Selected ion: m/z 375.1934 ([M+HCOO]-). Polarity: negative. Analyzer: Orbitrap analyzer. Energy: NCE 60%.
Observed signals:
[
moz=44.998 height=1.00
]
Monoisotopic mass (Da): 330.1943. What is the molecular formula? C19H26N2O3. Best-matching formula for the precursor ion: C20H27N2O5-. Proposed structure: COc1ccc(N2CC(CNC(=O)C3CCCCC3)CC2=O)cc1.
